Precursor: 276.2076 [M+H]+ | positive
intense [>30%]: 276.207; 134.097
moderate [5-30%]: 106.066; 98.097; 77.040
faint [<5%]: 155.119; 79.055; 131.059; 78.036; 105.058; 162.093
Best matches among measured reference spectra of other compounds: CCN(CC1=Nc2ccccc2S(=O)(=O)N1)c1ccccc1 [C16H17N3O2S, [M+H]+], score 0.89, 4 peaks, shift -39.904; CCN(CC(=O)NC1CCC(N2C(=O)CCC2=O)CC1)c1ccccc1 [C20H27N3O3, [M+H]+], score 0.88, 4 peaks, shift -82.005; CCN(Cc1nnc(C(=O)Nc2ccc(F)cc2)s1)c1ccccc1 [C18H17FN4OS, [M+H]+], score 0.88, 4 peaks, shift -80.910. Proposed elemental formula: C16H25N3O. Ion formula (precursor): C16H26N3O+. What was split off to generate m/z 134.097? C7H14N2O. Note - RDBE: 6. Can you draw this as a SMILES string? CCN(CC(=O)NC1CCCN(C)C1)c1ccccc1. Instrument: Bruker timsTOF Pro 2. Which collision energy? stepped 20/40/60 eV. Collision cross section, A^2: 167.0.
